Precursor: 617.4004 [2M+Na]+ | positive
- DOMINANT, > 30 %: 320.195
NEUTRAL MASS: 297.2052
FORMULA: C15H27N3O3
INSTRUMENT: Bruker timsTOF Pro 2
COLLISION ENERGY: 40 eV
CCS: 257.3
